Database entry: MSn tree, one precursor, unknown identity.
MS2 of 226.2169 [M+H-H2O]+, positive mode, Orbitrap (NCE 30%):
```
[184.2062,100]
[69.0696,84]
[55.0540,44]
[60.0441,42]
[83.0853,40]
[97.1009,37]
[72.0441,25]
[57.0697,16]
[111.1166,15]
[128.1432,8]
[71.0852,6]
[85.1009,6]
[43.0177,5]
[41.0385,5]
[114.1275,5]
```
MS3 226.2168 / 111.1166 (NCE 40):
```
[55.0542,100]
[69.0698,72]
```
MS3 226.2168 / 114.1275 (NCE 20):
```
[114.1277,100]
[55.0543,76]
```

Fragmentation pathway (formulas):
C14H28NO+, minus C6H13NO gives C8H15+
C14H28NO+, minus C7H12O gives C7H16N+
Formula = C14H29NO2
Smiles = CC(=O)NCCCCCCCCCC(C)(C)O
